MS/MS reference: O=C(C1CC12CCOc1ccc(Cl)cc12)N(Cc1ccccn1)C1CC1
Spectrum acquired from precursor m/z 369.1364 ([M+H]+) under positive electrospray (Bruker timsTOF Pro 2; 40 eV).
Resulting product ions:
strong (>30%): 149.1086 158.0740 193.0426 [C11H10ClO+] 221.0374 [C12H10ClO2+]
medium (5-30%): 92.0503 [C6H6N+] 93.0579 [C6H7N+] 129.0710 [C10H9+] 130.0774 [C10H10+] 132.0822 [C9H10N+] 153.0110 [C8H6ClO+] 157.0659 [C11H9O+] 165.0114 [C9H6ClO+] 165.0479 [C10H10Cl+] 168.0579 178.0190 [C10H7ClO+] 179.0267 [C10H8ClO+] 185.0610 [C12H9O2+] 186.0681 203.0268 [C12H8ClO+]
weak (<5%): 151.0320 [C9H8Cl+]
CCS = 188.3
